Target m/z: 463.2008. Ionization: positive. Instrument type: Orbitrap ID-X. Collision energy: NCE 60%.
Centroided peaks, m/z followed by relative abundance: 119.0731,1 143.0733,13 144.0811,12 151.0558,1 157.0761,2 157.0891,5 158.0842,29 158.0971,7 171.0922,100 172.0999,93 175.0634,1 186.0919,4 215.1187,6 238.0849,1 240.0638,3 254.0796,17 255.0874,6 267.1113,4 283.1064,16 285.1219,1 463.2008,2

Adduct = [M+H]+
Formula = C25H26F4N2O2
Class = Aminoquinolines and derivatives
Name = Mapracorat
Smiles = C1COc2c1cc(F)cc2C(C)(C)CC(O)(CNc1cccc2nc(C)ccc12)C(F)(F)F
